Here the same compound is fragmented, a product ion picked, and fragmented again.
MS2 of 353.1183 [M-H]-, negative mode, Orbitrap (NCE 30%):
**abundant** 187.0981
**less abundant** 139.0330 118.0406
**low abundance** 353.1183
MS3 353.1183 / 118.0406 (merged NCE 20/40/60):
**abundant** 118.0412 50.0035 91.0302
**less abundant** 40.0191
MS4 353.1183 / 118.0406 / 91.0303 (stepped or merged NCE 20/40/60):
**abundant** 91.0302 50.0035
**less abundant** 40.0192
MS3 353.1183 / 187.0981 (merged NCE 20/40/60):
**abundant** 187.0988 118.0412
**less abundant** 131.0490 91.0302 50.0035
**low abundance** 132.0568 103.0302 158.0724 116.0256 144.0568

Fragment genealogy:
C17H17N6OS-, minus C11H13N3OS gives C6H4N3-, minus CHN gives C5H3N2-
C17H17N6OS-, minus C7H6N2OS gives C10H11N4-
- Provide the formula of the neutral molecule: C17H18N6OS
- Which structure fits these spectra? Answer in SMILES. N#Cc1ccc(N2CCN(C(=O)Nc3nc(C4CC4)cs3)CC2)nc1
